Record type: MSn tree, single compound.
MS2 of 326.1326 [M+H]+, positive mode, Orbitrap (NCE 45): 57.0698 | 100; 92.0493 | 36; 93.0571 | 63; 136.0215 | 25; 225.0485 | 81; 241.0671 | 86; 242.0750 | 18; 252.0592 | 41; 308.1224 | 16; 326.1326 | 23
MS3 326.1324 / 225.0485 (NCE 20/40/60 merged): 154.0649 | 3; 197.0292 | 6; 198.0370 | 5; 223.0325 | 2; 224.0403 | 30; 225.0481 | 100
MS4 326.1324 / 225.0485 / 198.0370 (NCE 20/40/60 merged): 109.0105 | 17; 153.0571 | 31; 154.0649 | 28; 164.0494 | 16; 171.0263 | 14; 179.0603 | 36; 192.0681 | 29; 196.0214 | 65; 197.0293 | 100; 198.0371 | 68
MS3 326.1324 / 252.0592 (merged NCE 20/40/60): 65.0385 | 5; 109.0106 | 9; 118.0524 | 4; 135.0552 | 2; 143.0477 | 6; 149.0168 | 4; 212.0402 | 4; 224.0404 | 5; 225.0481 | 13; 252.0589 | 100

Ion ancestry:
C18H20N3OS+, minus C5H11NO gives C13H9N2S+, minus CHN gives C12H8NS+
C18H20N3OS+, minus C4H10O gives C14H10N3S+
Neutral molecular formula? C18H19N3OS
In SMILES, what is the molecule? s1c(N(Cc2ccccn2)C(=O)C(C)(C)C)nc2ccccc12
